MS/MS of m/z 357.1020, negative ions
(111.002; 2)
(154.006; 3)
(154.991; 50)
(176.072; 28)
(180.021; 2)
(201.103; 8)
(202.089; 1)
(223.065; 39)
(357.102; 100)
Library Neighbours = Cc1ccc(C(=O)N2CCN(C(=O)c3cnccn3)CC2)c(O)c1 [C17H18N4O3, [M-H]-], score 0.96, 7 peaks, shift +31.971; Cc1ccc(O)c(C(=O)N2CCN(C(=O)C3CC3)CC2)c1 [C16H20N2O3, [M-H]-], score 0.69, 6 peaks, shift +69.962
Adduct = [M-H]-
Formula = C19H19ClN2O3
Fragments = 223.065 C11H12ClN2O-; 201.103 C12H13N2O-; 176.072 C10H10NO2-
Smiles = Cc1ccc(C(=O)N2CCN(C(=O)c3ccc(Cl)cc3)CC2)c(O)c1
Instrument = Bruker timsTOF Pro 2
Collision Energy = 20 eV
Ccs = 191.2
